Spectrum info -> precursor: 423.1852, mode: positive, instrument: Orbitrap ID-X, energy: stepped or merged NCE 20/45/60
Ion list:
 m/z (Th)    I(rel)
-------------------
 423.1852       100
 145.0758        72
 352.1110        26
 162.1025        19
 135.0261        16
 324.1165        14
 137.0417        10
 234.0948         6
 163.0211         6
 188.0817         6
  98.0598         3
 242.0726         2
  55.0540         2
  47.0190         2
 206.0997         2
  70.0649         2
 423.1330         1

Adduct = [M+H]+
Formula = C23H26N4O2S
Smiles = Cn1c(CNC(=O)C2CCc3sc(C(=O)N4CCCC4)cc3C2)nc2ccccc21
